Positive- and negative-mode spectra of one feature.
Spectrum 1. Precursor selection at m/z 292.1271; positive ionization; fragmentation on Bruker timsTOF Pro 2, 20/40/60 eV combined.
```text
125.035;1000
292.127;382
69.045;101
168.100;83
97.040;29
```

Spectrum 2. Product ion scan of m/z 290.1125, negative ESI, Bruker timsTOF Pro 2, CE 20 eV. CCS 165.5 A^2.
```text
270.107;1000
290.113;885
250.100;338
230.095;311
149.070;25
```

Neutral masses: 291.1198 from 292.1271 as [M+H]+; 291.1198 from 290.1125 as [M-H]-.
FORMULA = C12H16F3N3O2
FRAGMENTS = from the [M-H]- precursor, 270.107 C12H14F2N3O2-, 250.100 C12H13FN3O2-, 230.095 C12H12N3O2-
SMILES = Cn1cc(C(=O)N2CCCC(CC(F)(F)F)C2)[nH]c1=O
